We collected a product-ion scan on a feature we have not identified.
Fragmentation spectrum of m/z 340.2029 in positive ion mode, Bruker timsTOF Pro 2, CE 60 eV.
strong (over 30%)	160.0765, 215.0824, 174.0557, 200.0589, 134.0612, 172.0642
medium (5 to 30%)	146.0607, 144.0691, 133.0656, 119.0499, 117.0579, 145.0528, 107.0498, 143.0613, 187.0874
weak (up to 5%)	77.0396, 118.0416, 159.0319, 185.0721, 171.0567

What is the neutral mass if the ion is [M+H]+? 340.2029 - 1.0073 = 339.1956 Da.
My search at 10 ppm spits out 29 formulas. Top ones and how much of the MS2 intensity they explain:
C17H26FN3O3 -0.6 ppm, 57%
C20H25N3O2 +2.8 ppm, 99%
C15H26ClN7 +5.3 ppm, 95%
C13H22FN9O +7.3 ppm, 68%
Formula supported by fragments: C20H25N3O2, +2.8 ppm, RDBE 10.
Assign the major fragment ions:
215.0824 C12H11N2O2+, loss of C8H15N
200.0589 C11H8N2O2+, loss of C9H18N
172.0642 C10H8N2O+, loss of C10H18NO
144.0691 C9H8N2+, loss of C11H18NO2
133.0656 C9H9O+, loss of C11H17N3O
Putative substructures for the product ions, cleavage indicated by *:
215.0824 *C(=O)c1nc(-c2cccc(OC)c2)[nH]c1C
Conclusion: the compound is COc1cccc(-c2nc(C(=O)N(C3CCCC3)C3CC3)c(C)[nH]2)c1, formula C20H25N3O2.
